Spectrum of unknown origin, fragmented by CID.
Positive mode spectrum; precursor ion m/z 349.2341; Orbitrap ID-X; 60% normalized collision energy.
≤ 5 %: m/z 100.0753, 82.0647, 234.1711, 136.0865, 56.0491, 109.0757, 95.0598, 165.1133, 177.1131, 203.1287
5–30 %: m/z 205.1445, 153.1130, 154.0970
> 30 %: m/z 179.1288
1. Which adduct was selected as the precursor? [M+H]+
2. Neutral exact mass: 348.2274
3. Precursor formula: C17H29N6O2+
4. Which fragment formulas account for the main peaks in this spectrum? 234.1711 C12H20N5+; 205.1445 C11H17N4+; 179.1288 C9H15N4+; 154.0970 C7H12N3O+; 153.1130 C7H13N4+; 100.0753 C5H10NO+; 82.0647 C5H8N+
5. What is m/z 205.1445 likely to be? C11H17N4+
6. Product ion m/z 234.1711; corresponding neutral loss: C5H9NO2
7. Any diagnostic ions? 100.0753 = methylene-morpholinium
8. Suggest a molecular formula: C17H28N6O2
9. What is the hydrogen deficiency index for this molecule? 7
10. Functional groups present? amide, tertiary amine, aniline nitrogen, piperazine, morpholine, pyrimidine
11. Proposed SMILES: O1CCN(C(=O)CN2CCN(c3nc(C)cc(N(C)C)n3)CC2)CC1
